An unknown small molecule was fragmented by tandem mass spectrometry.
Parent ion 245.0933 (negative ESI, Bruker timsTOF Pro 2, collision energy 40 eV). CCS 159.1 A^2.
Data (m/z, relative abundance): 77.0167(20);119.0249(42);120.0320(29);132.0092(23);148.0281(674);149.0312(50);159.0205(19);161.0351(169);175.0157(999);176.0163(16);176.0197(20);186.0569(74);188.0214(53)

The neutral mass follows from [M-H]- as 245.0933 + 1.0073 = 246.1006 Da.
Mass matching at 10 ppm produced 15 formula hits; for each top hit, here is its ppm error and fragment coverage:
C13H14N2O3 +0.5 ppm, 95%
C8H17F3N2OS -3.2 ppm, 93%
C9H18F3O2P +3.8 ppm, 90%
C8H15ClN6O +4.0 ppm, 94%
best_formula=C13H14N2O3 ppm_error=+0.5 rdbe=8
MS2 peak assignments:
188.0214 C9H4N2O3-, loss of C4H9
175.0157 C8H3N2O3-, loss of C5H10
161.0351 C8H5N2O2-, loss of C5H8O
148.0281 C7H4N2O2-, loss of C6H9O
119.0249 C6H3N2O-, loss of C7H10O2
Substructure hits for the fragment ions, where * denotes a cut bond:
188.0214 *CC(=O)Nc1ccc2c(c1)oc(=O)n2*
175.0157 *C(=O)Nc1ccc2c(c1)oc(=O)n2*
161.0351 *Nc1ccc2c(c1)oc(=O)n2C
148.0281 *Nc1ccc2c(c1)oc(=O)n2*
Spectrum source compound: C=CCCC(=O)Nc1ccc2c(c1)oc(=O)n2C, C13H14N2O3.
